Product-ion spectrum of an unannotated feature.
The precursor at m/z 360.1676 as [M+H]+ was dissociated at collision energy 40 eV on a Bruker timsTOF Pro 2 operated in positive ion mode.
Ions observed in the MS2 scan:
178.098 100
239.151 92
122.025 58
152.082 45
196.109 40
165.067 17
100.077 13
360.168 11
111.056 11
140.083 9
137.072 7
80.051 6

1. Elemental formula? C17H21N5O4
2. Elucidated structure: CN(CC1CN(C(=O)c2cccnc2O)CCO1)c1nccn(C)c1=O
3. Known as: 3-({[4-(2-hydroxypyridine-3-carbonyl)morpholin-2-yl]methyl}(methyl)amino)-1-methyl-1,2-dihydropyrazin-2-one
